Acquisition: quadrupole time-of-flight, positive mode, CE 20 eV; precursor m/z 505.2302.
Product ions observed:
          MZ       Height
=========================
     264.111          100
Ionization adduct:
[2M+Na]+
Composition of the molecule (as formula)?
C14H15N3O
State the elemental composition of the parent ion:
C28H30N6NaO2+
Major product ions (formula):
264.111 C14H15N3NaO+
